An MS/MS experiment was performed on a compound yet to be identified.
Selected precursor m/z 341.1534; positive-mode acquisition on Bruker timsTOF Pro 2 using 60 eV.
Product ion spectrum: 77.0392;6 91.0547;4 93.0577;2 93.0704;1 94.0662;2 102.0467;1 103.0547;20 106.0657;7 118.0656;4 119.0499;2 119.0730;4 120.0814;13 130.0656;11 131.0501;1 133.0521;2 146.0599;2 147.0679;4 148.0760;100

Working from [M+H]+: M = 341.1534 - 1.0073 = 340.1461 Da.
Mass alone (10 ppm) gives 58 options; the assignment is C16H24N2O4S, error +1.3 ppm, RDBE 6.
Explained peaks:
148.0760 C9H10NO+, loss of C7H15NO3S
130.0656 C9H8N+, loss of C7H17NO4S
120.0814 C8H10N+, loss of C8H15NO4S
106.0657 C7H8N+, loss of C9H17NO4S
103.0547 C8H7+, loss of C8H18N2O4S
91.0547 C7H7+, loss of C9H18N2O4S; benzyl/tropylium
77.0392 C6H5+, loss of C10H20N2O4S; phenyl
Substructures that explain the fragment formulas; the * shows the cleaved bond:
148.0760 *Nc1cccc(CCC(*)=O)c1
120.0814 *CCc1cccc(N*)c1
106.0657 *Cc1cccc(N*)c1
103.0547 *CCc1cccc(*)c1
What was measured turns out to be CN(C1CCCCC1)S(=O)(=O)Nc1cccc(CCC(=O)O)c1, i.e. C16H24N2O4S.
